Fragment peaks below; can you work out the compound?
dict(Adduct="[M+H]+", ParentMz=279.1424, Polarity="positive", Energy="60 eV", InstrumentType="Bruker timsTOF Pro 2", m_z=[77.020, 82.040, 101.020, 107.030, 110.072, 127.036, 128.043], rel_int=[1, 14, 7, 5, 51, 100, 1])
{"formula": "C14H16F2N4", "smiles": "CC(NCc1c(F)cccc1F)c1nnc2n1CCC2"}
